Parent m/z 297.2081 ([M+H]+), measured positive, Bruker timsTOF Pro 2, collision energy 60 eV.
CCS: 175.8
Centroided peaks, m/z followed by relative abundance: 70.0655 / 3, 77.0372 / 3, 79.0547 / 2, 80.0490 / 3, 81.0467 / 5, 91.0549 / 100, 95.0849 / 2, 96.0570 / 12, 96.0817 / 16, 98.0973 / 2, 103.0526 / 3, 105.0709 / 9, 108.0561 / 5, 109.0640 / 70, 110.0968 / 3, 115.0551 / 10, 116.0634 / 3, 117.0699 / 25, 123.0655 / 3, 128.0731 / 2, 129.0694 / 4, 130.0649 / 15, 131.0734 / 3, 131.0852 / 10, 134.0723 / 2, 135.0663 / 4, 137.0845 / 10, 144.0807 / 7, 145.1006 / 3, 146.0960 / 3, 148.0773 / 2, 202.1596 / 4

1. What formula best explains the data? C18H24N4
2. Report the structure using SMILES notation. CC1(C)CCN(Cc2nccc(N)n2)CC1c1ccccc1
